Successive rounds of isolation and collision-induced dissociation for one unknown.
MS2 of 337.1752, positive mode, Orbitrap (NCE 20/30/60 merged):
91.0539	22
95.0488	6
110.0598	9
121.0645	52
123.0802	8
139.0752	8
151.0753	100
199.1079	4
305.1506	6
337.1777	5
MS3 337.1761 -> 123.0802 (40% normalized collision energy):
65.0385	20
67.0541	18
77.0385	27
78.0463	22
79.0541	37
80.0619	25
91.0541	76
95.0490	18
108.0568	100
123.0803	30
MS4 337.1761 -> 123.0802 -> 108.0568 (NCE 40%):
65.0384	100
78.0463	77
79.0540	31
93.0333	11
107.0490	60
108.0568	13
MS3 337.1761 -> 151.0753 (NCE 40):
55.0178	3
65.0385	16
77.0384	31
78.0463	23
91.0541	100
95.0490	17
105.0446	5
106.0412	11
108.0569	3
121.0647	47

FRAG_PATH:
C17H25N2O5+ -(C9H14N2O4)-> C8H11O+ -(CH3)-> C7H8O+
C17H25N2O5+ -(C8H14N2O3)-> C9H11O2+
1. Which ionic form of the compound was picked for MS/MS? [M+H]+
2. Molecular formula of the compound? C17H24N2O5
3. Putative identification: N-(2,5-DIMETHOXYBENZYL)-1-(2-METHOXYETHYL)-5-OXO-3-PYRROLIDINECARBOXAMIDE
4. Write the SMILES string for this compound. COCCN1CC(C(=O)NCc2cc(OC)ccc2OC)CC1=O
